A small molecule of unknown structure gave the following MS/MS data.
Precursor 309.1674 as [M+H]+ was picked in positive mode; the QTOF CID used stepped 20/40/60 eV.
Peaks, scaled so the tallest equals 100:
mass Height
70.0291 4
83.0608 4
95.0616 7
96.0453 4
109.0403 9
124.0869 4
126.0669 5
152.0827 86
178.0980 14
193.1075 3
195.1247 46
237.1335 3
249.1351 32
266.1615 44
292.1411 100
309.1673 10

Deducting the [M+H]+ adduct from the precursor gives 309.1674 - 1.0073 = 308.1601 Da.
Only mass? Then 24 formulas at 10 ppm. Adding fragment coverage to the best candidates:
C13H20N6O3 +1.4 ppm, 96%
C13H28N2O2S2 +2.9 ppm, 63%
C8H21ClN10O +4.2 ppm, 96%
C11H19F3N6O +9.3 ppm, 47%
Result: C13H20N6O3 (+1.4 ppm, RDBE 7). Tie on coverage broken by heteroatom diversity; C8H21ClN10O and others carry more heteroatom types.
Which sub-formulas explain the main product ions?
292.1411 C13H18N5O3+, loss of ammonia (H3N)
266.1615 C12H20N5O2+, loss of isocyanic acid (CHNO)
249.1351 C12H17N4O2+, loss of CH4N2O
195.1247 C9H15N4O+, loss of C4H6N2O2
178.0980 C9H12N3O+, loss of C4H9N3O2
152.0827 C7H10N3O+, loss of C6H11N3O2
126.0669 C5H8N3O+, loss of C8H13N3O2
109.0403 C5H5N2O+, loss of C8H16N4O2
95.0616 C5H7N2+, loss of C8H14N4O3
Parts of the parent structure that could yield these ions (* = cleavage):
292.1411 *C(=O)NCCC(=O)N1CCN(c2nccc(OC)n2)CC1
266.1615 *NCCC(=O)N1CCN(c2nccc(OC)n2)CC1
249.1351 *CCC(=O)N1CCN(c2nccc(OC)n2)CC1
195.1247 *N1CCN(c2nccc(OC)n2)CC1
Assigned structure COc1ccnc(N2CCN(C(=O)CCNC(N)=O)CC2)n1; molecular formula C13H20N6O3.
